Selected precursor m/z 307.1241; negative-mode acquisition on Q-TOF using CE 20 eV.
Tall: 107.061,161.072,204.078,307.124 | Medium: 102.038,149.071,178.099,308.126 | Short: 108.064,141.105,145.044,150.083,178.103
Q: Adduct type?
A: [M-H]-
Q: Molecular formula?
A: C14H20N4O2S
Q: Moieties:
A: amide; urea; thioether; pyridine
Q: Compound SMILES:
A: Cc1ccc(NC(=O)CCNC(=O)N2CCSCC2)nc1
Q: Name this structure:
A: N-(5-methylpyridin-2-yl)-3-[(thiomorpholine-4-carbonyl)amino]propanamide
